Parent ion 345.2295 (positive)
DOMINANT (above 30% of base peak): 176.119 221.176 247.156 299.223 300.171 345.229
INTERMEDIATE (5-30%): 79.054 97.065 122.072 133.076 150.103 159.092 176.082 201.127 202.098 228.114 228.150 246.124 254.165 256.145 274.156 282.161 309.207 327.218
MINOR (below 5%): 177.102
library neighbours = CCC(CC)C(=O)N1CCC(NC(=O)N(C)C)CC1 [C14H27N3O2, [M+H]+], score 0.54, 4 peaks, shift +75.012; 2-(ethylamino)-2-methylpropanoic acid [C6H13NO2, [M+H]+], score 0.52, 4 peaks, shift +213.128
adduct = [M+H]+
neutral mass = 344.2212
candidate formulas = C19H28N4O2 (+2.9 ppm), C13H30F2N4O4 (-3.7 ppm), C24H28N2 (-8.8 ppm); 22 CHNOPSFCl formulas within 10 ppm
formula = C19H28N4O2
fragments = 327.218 C19H27N4O+; 300.171 C17H22N3O2+; 299.223 C18H27N4+; 282.161 C17H20N3O+; 247.156 C13H19N4O+; 221.176 C12H21N4+; 202.098 C11H12N3O+; 176.119 C10H14N3+
groups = amide, tertiary amine, pyridine, piperidine
smiles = CN(C)C1CCN(c2ccc(NC(=O)C3CC4CCC3O4)nc2)CC1
instrument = Bruker timsTOF Pro 2
collision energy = 40 eV
ccs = 194.1
